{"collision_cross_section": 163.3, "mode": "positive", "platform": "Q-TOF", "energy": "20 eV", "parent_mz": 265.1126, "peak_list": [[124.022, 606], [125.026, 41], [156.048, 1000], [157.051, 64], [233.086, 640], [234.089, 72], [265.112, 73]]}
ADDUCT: [M+H]+
FORMULA: C12H16N4OS
GROUPS: methoxy, thiazole
SMILES: C(C)(OC)c1nc(Cn2cc(C3CC3)nn2)cs1
